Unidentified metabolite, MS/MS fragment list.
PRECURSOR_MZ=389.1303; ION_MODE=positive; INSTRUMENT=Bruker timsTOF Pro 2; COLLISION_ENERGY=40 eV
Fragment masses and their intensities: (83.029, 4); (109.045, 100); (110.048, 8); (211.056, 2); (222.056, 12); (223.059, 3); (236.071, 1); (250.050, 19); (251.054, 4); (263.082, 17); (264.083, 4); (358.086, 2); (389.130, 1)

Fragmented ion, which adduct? [M+H]+
From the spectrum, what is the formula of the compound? C23H17FN2O3
Functional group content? amide; imide; benzene ring; aryl fluoride
Identify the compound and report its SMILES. CN(Cc1cccc(F)c1)C(=O)c1cccc(N2C(=O)c3ccccc3C2=O)c1
Chemical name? 3-(1,3-dioxo-2,3-dihydro-1H-isoindol-2-yl)-N-[(3-fluorophenyl)methyl]-N-methylbenzamide
